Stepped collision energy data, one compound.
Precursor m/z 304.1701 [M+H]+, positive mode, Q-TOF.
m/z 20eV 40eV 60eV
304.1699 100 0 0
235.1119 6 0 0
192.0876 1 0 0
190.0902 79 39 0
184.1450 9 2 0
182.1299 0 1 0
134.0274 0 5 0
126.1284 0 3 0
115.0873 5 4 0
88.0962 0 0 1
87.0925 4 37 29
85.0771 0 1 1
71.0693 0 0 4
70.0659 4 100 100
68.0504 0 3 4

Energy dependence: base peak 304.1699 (C13H26N3O3S+) at low CE -> 70.0659 (C4H8N+) at high CE.
1. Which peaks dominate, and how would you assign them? 190.0902 C8H16NO2S+; 87.0925 C4H11N2+; 70.0659 C4H8N+
2. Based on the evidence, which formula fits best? C13H25N3O3S
3. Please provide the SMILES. CC(C)CS(=O)(=O)N1CCCC1C(=O)N1CCNCC1
